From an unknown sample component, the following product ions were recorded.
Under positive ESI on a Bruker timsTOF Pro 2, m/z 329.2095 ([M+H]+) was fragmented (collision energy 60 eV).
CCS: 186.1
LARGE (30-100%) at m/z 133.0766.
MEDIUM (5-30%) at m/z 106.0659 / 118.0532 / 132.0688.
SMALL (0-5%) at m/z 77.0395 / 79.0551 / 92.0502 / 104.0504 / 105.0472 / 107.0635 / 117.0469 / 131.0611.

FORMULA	C17H24N6O
SMILES	Cc1c(CNC2CCCCC2n2cc(CO)nn2)cc(C#N)n1C
